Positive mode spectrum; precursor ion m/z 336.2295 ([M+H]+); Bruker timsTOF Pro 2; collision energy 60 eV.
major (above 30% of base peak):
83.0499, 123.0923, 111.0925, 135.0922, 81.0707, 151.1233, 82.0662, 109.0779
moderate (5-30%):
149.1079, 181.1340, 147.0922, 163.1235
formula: C18H29N3O3
groups: amide, alcohol, pyrazole
smiles: Cc1nn(C)c(C)c1C1OCCC1CNC(=O)C1(O)CCCCC1
